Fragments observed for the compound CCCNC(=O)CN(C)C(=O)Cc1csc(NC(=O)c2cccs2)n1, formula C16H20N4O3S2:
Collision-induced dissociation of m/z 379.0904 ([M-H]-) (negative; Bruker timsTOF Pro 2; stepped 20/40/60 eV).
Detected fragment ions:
| m/z | rel. int. |
|---|---|
| 82.996 | 11 |
| 137.989 | 5 |
| 150.997 | 63 |
| 164.976 | 5 |
| 223.000 | 2 |
| 248.980 | 100 |
| 379.091 | 36 |
CCS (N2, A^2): 184.8
